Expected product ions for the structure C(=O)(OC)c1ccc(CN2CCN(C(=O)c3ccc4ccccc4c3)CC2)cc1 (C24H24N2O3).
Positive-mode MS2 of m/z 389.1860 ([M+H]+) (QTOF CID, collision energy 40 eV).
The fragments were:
M/Z = 121.065 127.055 149.060 155.050
Intensity = 21 320 45 999
CCS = 207.2
